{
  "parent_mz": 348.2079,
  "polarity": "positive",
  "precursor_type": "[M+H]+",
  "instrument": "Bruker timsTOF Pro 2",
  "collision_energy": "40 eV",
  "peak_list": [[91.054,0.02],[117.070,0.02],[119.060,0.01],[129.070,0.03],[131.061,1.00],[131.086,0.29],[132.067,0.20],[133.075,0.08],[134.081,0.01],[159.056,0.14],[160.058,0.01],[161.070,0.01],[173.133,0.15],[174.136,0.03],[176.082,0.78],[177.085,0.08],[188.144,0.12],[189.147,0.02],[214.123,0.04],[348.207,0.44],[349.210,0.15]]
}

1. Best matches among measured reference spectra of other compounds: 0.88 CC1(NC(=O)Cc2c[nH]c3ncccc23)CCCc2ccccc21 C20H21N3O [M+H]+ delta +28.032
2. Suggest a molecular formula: C22H25N3O
3. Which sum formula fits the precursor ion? C22H26N3O+
4. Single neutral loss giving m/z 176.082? C13H16
5. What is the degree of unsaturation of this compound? 12
6. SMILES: CC(C)c1ccc2c(c1)C(NC(=O)Cc1c[nH]c3ncccc13)CCC2
